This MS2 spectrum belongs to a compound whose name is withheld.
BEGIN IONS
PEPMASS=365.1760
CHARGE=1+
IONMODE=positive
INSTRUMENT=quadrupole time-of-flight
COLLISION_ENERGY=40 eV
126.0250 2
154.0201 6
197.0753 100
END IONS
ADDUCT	[M+H]+
FORMULA	C16H24N6O2S
SMILES	Cc1nc(CC(C)C)c(NC(=O)N2CCC(n3cn[nH]c3=O)CC2)s1
